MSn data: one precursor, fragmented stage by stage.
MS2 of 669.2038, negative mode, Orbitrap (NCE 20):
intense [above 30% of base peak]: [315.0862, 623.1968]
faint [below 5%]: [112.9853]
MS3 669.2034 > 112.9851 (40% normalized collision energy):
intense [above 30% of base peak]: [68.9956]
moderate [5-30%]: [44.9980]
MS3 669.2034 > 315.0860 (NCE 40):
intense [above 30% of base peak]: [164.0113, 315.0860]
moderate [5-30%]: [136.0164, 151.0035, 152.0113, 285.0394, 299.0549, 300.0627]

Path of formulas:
C30H37O17- -(C13H22O11)-> C17H15O6-
{"adduct": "[M+HCOO]-", "formula": "C29H36O15", "class": "Flavonoid glycosides", "smiles": "COc1ccc(C=CC(=O)c2c(O)cc(OC3OC(COC4OC(C)C(O)C(O)C4O)C(O)C(O)C3O)cc2OC)cc1O", "name": "Hesperidin methylchalcone"}
